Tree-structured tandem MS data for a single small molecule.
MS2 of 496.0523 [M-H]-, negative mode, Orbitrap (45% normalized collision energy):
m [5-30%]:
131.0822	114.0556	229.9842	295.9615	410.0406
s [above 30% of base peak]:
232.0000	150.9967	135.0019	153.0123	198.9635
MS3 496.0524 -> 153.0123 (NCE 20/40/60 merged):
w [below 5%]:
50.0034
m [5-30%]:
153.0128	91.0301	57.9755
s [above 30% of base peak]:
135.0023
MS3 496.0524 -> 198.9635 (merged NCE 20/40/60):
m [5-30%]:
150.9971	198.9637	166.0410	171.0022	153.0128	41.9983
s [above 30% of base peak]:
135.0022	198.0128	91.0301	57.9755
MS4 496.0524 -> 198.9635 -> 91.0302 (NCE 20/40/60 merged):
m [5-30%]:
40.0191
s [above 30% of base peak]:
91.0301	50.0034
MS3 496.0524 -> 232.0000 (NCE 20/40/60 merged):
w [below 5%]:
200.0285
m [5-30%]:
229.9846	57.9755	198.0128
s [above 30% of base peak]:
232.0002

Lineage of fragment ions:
C17H18N7O5S3- -(C11H13N5O4S2)-> C6H5N2OS-
C17H18N7O5S3- -(C11H15N5O3S)-> C6H3N2O2S2-
- Empirical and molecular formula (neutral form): C17H19N7O5S3
- Class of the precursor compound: Carboxylic acids and derivatives / Amino acids, peptides, and analogues
- SMILES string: NC(N)=NCCCC(NC(=O)c1sccc1NS(=O)(=O)c1cccc2nsnc12)C(=O)O
